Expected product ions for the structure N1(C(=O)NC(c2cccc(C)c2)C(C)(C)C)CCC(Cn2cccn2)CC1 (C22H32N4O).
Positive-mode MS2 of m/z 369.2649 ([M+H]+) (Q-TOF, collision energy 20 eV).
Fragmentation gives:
209.1403 100.0 [C10H17N4O+]; 161.1329 67.0 [C12H17+]; 192.1136 66.5 [C10H14N3O+]; 105.0704 16.8 [C8H9+]; 369.2657 15.2 [C22H33N4O+]; 166.1344 15.0 [C9H16N3+]; 119.0861 13.7; 98.0971 7.8 [C6H12N+]
